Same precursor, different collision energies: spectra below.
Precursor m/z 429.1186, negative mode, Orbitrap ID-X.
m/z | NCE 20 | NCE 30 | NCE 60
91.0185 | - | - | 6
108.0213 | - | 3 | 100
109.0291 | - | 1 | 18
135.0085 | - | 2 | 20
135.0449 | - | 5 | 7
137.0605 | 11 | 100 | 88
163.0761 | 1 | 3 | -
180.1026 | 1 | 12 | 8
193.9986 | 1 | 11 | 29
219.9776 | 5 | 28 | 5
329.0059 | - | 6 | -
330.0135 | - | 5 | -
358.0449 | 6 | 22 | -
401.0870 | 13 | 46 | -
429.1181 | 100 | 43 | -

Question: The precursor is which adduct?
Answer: [M-H]-
Question: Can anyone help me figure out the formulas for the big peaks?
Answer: 401.0870 C18H17ClF3N2O3-; 219.9776 C8H2ClF3NO-; 193.9986 C7H4ClF3N-; 180.1026 C10H14NO2-; 137.0605 C8H9O2-
Question: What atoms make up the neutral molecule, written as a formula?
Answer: C20H22ClF3N2O3
Question: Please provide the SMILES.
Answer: CCOc1cccc(OCCN(C)C)c1C(=O)Nc1ccc(Cl)c(C(F)(F)F)c1
